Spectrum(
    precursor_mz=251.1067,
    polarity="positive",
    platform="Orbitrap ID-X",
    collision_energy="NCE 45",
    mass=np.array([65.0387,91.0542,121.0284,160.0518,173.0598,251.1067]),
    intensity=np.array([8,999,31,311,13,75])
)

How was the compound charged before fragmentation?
[M+H]+
Candidate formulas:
C17H14O2 (+0.2 ppm), C8H16FN4O2P (-0.3 ppm), C10H14N6S (-2.6 ppm), C12H17F3S (-3.5 ppm); 11 CHNOPSFCl formulas within 5 ppm
Give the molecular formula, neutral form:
C17H14O2
Into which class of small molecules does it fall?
Benzopyrans
Structural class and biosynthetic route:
Polyketides; Chromanes
Can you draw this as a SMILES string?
O=c1cc(CCc2ccccc2)oc2ccccc12
Name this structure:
2-(2-Phenylethyl)chromone
Source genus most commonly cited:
Aquilaria
